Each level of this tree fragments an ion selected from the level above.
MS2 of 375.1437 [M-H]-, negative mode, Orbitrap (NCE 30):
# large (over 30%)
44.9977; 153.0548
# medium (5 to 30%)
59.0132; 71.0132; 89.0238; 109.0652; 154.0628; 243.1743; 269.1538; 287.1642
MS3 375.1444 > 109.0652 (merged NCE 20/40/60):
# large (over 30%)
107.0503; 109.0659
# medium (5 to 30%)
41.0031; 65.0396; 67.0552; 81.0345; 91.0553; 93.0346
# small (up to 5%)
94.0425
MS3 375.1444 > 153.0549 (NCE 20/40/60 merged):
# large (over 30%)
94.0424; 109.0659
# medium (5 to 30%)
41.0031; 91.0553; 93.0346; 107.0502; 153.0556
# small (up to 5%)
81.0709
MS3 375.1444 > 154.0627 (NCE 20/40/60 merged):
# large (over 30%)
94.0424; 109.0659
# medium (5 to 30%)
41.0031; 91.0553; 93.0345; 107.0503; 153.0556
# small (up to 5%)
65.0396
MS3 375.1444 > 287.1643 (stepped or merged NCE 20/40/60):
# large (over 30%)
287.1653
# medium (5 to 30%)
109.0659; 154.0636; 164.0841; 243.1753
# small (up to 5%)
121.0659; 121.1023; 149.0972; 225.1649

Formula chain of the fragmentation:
C20H23O7- -(C13H14O6)-> C7H9O-
C20H23O7- -(C12H14O4)-> C8H9O3-
C20H23O7- -(C12H13O4)-> C8H10O3-
C20H23O7- -(C2O4)-> C18H23O3-
FORMULA	C20H24O7
CLASS	Prenol lipids
SMILES	CC(=CC=CC1(C)OC(=O)C23CC=C(C(=O)O)CCC2(O)C1CC3)C(=O)O
NAME	Demethoxydeacetoxypseudolaric acid b
